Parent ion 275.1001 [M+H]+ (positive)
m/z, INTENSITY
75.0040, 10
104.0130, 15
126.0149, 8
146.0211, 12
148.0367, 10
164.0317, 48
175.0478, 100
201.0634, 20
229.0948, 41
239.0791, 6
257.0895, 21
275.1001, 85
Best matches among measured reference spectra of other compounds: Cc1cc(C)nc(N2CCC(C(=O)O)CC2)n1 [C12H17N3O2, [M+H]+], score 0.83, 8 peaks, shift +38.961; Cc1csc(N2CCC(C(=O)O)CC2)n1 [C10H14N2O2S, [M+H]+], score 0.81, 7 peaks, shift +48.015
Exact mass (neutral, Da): 274.0929
Possible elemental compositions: C12H13F3N2O2 (-0.3 ppm), C17H16ClF (+1.3 ppm), C10H18N4OS2 (+2.3 ppm), C15H12F2N2O (+3.8 ppm), C15H15FN2S (-4.3 ppm); 15 CHNOPSFCl formulas within 5 ppm
What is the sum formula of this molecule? C12H13F3N2O2
Identify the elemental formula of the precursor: C12H14F3N2O2+
Major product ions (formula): 257.0895 C12H12F3N2O+, 239.0791 C12H10F3N2+, 229.0948 C11H12F3N2+, 201.0634 C9H8F3N2+, 175.0478 C7H6F3N2+, 148.0367 C6H5F3N+, 146.0211 C6H3F3N+, 126.0149 C6H2F2N+
Which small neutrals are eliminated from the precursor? H2O (water) to 257.0895; H4O2 (two waters) to 239.0791; CH2O2 (formic acid (or H2O + CO)) to 229.0948
Structure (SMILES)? O=C(O)C1CCN(c2ccc(C(F)(F)F)cn2)CC1
Instrument: Orbitrap ID-X, MSn scans merged into one pseudo-MS2
CE: merged NCE 20/40/45/60
